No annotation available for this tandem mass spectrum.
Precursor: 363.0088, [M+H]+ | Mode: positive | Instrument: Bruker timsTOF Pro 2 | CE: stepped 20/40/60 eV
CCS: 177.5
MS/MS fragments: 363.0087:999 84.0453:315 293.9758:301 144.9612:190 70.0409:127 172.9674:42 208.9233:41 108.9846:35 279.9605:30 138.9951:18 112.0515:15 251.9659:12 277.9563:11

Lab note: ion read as [M+H]+, so M = 363.0088 - 1.0073 = 362.0015 Da.
Mass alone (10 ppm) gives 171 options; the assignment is C12H12Cl2N4O3S, error +2.2 ppm, RDBE 8.
Explained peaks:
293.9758 C10H10Cl2NO3S+, loss of C2H3N3
208.9233 C6H3Cl2O2S+, loss of C6H10N4O
144.9612 C6H3Cl2+, loss of C6H10N4O3S
84.0453 C4H6NO+, loss of C8H7Cl2N3O2S
70.0409 C2H4N3+, loss of C10H9Cl2NO3S
Final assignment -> 4-(3,5-dichlorobenzenesulfonyl)-3-(1H-1,2,4-triazol-3-yl)morpholine, C12H12Cl2N4O3S, O=S(=O)(c1cc(Cl)cc(Cl)c1)N1CCOCC1c1nc[nH]n1
